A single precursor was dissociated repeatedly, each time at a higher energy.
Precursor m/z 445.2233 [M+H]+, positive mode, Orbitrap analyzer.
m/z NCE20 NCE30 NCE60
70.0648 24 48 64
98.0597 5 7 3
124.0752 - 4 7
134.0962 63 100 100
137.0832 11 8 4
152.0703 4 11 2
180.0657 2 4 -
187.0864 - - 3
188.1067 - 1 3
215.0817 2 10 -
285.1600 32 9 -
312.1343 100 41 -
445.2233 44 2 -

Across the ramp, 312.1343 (C17H18N3O3+) is the base peak at the low end and 134.0962 (C9H12N+) at the high end.
- Formula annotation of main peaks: 312.1343 C17H18N3O3+; 285.1600 C17H21N2O2+; 152.0703 C8H10NO2+; 134.0962 C9H12N+; 70.0648 C4H8N+
- What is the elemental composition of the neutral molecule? C26H28N4O3
- Known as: 1-(3,4-DIMETHYLPHENYL)-4-{2-[3-(4-METHYLPHENYL)-1,2,4-OXADIAZOL-5-YL]PYRROLIDINE-1-CARBONYL}PYRROLIDIN-2-ONE
- SMILES: C1CCC(c2nc(-c3ccc(C)cc3)no2)N1C(=O)C1CC(=O)N(c2ccc(C)c(C)c2)C1
